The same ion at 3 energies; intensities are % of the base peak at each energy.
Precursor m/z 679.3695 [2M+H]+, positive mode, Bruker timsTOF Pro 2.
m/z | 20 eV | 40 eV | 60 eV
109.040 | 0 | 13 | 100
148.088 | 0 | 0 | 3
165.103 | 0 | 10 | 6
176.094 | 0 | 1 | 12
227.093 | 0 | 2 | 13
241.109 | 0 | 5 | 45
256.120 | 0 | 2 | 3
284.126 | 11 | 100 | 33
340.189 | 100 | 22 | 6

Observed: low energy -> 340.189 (C17H22N7O+) base peak; high energy -> 109.040 (C5H5N2O+) base peak.
FORMULA	C17H21N7O
SMILES	Cc1cc(C(=O)Nc2cccc(-c3nnnn3C)c2)nn1C(C)(C)C
